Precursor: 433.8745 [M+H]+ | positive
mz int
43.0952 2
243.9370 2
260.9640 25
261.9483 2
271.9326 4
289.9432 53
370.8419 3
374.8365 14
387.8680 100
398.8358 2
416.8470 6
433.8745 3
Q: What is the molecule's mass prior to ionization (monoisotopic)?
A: 432.8672
Q: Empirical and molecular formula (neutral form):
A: C9H9I2NO3
Q: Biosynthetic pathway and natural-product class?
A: Amino acids and Peptides / Small peptides / Aminoacids
Q: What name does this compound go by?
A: 3,5-Diiodo-L-tyrosine
Q: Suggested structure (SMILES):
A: NC(Cc1cc(I)c(O)c(I)c1)C(=O)O
Q: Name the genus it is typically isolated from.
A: Homo
Q: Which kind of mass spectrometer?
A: Orbitrap ID-X
Q: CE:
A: NCE 30
